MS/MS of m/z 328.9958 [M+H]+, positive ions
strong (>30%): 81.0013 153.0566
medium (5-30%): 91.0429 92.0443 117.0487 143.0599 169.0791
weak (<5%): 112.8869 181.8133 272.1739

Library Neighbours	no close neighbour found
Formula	C12H13BrN2O2S
Fragments	153.0566 C11H7N+; 81.0013 CH5O2S+
Smiles	CS(=O)(=O)C1(CNc2ccc(Br)cc2C#N)CC1
Instrument	Bruker timsTOF Pro 2
Collision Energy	60 eV
Ccs	164.1
